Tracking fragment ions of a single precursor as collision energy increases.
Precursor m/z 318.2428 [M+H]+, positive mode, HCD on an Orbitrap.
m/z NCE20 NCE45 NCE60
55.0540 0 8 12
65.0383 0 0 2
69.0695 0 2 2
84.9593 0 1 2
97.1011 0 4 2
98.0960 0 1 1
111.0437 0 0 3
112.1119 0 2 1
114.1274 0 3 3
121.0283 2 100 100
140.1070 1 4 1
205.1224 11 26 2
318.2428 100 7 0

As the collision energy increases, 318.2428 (C20H32NO2+) gives way to 121.0283 (C7H5O2+) as the dominant ion.
Molecular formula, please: C20H31NO2. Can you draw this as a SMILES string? CC1CC(C)CN(C(=O)c2ccc(OCCCCCC)cc2)C1. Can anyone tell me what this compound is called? (3,5-dimethylpiperidin-1-yl)[4-(hexyloxy)phenyl]methanone.
